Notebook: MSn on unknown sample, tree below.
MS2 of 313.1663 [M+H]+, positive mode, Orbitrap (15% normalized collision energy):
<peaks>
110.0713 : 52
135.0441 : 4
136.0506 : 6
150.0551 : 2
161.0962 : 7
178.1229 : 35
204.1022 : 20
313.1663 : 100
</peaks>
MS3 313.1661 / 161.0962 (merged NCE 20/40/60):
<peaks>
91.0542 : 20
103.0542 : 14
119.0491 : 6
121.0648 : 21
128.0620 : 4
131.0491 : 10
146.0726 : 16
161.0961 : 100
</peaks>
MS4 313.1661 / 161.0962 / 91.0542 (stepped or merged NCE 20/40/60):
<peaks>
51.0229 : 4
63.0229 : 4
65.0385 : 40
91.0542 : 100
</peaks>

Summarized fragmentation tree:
C17H21N4O2+, minus C6H8N4O gives C11H13O+, minus C4H6O gives C7H7+
Molecular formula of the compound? C17H20N4O2
Connectivity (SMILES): COc1ccc(C2CCCN2C(=O)Nc2ccnc(C)n2)cc1
